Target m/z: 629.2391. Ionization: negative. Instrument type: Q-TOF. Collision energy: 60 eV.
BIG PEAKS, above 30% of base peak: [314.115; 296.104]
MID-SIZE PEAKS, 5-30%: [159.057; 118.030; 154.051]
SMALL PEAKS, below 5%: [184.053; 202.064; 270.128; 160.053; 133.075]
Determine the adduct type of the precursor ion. [2M-H]-. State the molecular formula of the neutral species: C16H17N3O4. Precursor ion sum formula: C32H33N6O8-. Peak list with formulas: 314.115 C16H16N3O4-; 296.104 C16H14N3O3-; 159.057 C9H7N2O-. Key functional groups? carboxylic acid, amide, phenol, benzene ring, pyrazole. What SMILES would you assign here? O=C(NC1CCC(C(=O)O)C1)c1cc(-c2ccccc2O)[nH]n1.
